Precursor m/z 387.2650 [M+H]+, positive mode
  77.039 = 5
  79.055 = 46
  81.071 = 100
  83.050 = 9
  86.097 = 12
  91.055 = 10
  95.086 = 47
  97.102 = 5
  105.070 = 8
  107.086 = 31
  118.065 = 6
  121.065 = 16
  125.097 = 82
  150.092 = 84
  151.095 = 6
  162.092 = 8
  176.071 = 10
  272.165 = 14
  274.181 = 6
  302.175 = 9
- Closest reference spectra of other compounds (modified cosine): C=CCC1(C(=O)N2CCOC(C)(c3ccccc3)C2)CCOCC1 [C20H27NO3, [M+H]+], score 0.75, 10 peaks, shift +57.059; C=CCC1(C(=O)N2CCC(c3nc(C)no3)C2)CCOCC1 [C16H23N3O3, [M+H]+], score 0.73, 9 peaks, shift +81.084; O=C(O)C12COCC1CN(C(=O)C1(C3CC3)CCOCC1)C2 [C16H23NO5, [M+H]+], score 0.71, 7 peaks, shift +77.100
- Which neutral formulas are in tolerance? C23H34N2O3 (+2.0 ppm), C16H31FN8O2 (+6.0 ppm), C20H35F5O (-8.0 ppm); 30 CHNOPSFCl formulas within 10 ppm
- What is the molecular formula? C23H34N2O3
- Major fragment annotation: 150.092 C9H12NO+, 125.097 C8H13O+, 95.086 C7H11+, 81.071 C6H9+, 79.055 C6H7+
- Fragment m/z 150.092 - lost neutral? C14H23NO2
- Identify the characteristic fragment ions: 91.055 = benzyl/tropylium
- Functional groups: amide; methoxy; tertiary amine; benzene ring; piperidine
- Report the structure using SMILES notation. COc1ccccc1C(CNC(=O)C1(C2CC2)CCOCC1)N1CCCCC1
- Library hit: 4-cyclopropyl-N-[2-(2-methoxyphenyl)-2-(piperidin-1-yl)ethyl]oxane-4-carboxamide
- Instrument: Bruker timsTOF Pro 2
- Energy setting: 40 eV
- Collision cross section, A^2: 196.6
